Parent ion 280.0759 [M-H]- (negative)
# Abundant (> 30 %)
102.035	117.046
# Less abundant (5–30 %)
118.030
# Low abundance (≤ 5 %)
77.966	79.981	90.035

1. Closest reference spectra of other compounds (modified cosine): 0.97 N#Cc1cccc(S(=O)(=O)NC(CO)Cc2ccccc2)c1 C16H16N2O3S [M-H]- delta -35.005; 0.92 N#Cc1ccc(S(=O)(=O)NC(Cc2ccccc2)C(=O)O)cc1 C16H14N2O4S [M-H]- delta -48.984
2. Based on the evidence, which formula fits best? C12H15N3O3S
3. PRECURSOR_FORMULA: C12H14N3O3S-
4. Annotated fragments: 102.035 C7H4N-; 77.966 NO2S-
5. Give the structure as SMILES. CC(C)C(NS(=O)(=O)c1cccc(C#N)c1)C(N)=O
6. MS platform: Bruker timsTOF Pro 2
7. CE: 60 eV
8. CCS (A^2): 159.9
